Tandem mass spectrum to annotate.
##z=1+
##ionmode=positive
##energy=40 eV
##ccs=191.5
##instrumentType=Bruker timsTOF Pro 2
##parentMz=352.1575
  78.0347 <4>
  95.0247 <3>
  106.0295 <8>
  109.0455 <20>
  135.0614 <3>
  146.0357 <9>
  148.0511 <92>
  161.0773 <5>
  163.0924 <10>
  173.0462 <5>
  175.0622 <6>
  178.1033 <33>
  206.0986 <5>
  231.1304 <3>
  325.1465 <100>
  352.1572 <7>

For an [M+H]+ ion, the uncharged species has mass 352.1575 - 1.0073 = 351.1502 Da.
Mass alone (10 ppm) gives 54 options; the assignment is C19H18FN5O, error +2.0 ppm, RDBE 13.
Breaking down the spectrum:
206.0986 C12H13FNO+, loss of C7H6N4
178.1033 C11H13FN+, loss of C8H6N4O
175.0622 C8H7N4O+, loss of C11H12FN
173.0462 C8H5N4O+, loss of C11H14FN
163.0924 C11H12F+, loss of C8H7N5O
161.0773 C11H10F+, loss of C8H9N5O
135.0614 C9H8F+, loss of C10H11N5O
109.0455 C7H6F+, loss of C12H13N5O; fluorobenzyl
106.0295 C6H4NO+, loss of C13H15FN4
All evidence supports C19H18FN5O with the connectivity O=C(c1ccc(-n2cncn2)nc1)N1CCC(Cc2ccc(F)cc2)C1.
